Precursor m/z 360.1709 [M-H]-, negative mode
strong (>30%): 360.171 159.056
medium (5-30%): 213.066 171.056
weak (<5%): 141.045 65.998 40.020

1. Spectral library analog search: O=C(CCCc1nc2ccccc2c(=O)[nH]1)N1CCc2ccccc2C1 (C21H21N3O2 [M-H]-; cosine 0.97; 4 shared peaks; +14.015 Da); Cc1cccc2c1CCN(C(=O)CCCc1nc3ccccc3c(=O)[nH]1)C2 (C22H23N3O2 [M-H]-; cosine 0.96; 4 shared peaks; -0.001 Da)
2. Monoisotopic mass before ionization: 361.1790
3. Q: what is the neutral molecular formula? C22H23N3O2
4. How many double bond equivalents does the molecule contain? 13
5. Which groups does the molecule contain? amide; benzene ring; pyrimidine
6. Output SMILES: CC1CN(C(=O)CCCc2nc3ccccc3c(=O)[nH]2)Cc2ccccc21
7. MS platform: Orbitrap ID-X
8. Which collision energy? stepped or merged NCE 20/45/60
